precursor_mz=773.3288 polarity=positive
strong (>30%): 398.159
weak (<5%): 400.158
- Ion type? [2M+Na]+
- Provide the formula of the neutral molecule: C21H21N5O2
- Formula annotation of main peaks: 398.159 C21H21N5NaO2+
- Instrument: Bruker timsTOF Pro 2
- Which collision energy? 60 eV
- Collision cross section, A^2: 274.1
